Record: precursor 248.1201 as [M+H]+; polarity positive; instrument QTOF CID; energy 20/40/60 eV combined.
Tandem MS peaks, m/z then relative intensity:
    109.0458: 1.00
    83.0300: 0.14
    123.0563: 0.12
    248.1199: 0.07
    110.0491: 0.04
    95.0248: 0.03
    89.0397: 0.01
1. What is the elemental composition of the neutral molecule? C13H14FN3O
2. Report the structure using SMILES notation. CCn1cc(C(=O)NCc2ccc(F)cc2)cn1
